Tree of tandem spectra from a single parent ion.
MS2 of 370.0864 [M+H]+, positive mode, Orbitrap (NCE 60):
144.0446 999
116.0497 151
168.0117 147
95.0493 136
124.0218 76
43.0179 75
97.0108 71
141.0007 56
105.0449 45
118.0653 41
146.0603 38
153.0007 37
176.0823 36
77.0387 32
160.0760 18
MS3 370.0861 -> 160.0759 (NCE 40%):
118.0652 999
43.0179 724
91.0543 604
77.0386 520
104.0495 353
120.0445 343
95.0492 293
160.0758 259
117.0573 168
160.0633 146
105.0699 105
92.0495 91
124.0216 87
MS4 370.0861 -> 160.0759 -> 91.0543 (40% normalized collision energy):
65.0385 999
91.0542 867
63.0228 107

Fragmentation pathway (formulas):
C18H16N3O4S+ -(C8H6N2O3S)-> C10H10NO+
{"formula": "C18H15N3O4S", "smiles": "CC(=NNC(=O)c1c(-c2ccccc2)noc1C)c1ccc(C(=O)O)s1"}
